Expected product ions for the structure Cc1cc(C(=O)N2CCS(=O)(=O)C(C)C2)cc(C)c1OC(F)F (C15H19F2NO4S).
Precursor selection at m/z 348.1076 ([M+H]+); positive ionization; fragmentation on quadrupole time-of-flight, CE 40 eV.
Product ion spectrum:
199.0571  100
149.0602  60 = C9H9O2+
123.0609  18 = C8H8F+
171.0617  4 = C9H9F2O+
103.0545  4 = C8H7+
121.0652  3 = C8H9O+
77.0390  2 = C6H5+
Collision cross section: 179.9
